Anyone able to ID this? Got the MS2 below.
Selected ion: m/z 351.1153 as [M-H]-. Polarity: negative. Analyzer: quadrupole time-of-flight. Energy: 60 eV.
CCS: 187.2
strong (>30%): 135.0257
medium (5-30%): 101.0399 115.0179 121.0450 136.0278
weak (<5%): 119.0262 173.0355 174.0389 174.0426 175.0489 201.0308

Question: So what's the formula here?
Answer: C20H17FN2O3
Question: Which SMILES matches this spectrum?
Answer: CN1C(=O)c2ccc(NC(=O)C3(c4cccc(F)c4)CCC3)cc2C1=O
Question: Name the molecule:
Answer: 1-(3-fluorophenyl)-N-(2-methyl-1,3-dioxo-2,3-dihydro-1H-isoindol-5-yl)cyclobutane-1-carboxamide
